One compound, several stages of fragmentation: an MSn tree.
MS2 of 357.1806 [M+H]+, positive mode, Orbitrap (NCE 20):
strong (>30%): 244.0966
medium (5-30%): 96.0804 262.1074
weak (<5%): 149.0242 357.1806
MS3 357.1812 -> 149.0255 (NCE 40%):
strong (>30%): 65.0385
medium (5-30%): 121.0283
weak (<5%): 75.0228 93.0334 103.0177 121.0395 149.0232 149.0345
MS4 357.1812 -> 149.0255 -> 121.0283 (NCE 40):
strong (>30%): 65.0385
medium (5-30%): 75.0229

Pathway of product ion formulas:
C20H25N2O4+ -(C9H22NO4)-> C11H3N+
formula	C20H24N2O4
smiles	O=C1CCCCCN1C(=O)c1cccc(C(=O)N2CCCCCC2=O)c1
